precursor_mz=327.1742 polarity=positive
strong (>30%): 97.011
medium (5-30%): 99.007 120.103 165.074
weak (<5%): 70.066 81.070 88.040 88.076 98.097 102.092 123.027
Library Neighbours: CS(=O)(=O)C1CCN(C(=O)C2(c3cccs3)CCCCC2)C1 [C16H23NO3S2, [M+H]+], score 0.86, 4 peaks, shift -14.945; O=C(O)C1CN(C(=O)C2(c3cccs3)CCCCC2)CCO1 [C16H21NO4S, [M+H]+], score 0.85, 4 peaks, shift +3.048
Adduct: [M+H]+
Neutral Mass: 326.1664
Formula: C16H26N2O3S
Precursor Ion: C16H27N2O3S+
Rdbe: 5
Smiles: COCC(O)CN(C)C(=O)NC(c1cccs1)C1CCCC1
Instrument: Bruker timsTOF Pro 2
Collision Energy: 40 eV
Ccs: 177.6
